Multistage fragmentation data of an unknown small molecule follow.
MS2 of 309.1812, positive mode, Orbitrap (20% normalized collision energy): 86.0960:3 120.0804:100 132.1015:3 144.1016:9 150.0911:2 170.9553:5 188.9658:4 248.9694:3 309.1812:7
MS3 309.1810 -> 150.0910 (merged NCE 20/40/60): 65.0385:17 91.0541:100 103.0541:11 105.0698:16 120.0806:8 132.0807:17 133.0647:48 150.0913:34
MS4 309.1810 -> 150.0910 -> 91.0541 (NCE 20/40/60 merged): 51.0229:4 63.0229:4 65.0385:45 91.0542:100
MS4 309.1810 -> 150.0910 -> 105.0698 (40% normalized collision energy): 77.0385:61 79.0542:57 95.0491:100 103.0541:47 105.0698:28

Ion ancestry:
C16H25N2O4+ -(C7H13NO3)-> C9H12NO+ -(C2H5NO)-> C7H7+
C16H25N2O4+ -(C7H13NO3)-> C9H12NO+ -(CH3NO)-> C8H9+
adduct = [M+H]+
formula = C16H24N2O4
class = Peptidomimetics / Hybrid peptides
name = Bestatin
smiles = CC(C)CC(NC(=O)C(O)C(N)Cc1ccccc1)C(=O)O
